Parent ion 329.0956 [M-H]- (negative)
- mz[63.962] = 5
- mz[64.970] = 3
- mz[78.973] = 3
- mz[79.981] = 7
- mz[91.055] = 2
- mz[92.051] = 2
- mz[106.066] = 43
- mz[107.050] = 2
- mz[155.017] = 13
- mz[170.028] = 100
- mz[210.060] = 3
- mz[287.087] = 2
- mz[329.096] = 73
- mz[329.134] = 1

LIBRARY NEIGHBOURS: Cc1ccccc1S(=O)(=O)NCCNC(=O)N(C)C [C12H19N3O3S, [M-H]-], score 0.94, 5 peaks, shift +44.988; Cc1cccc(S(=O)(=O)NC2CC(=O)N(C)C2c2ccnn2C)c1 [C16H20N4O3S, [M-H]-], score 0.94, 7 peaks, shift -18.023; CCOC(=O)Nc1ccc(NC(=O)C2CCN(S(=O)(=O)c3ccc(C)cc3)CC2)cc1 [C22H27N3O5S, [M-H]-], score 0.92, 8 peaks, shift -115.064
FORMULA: C17H18N2O3S
SMILES: Cc1ccc(S(=O)(=O)NC2CC(=O)N(c3ccccc3)C2)cc1
INSTRUMENT: Orbitrap ID-X
COLLISION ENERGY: merged NCE 20/45/60
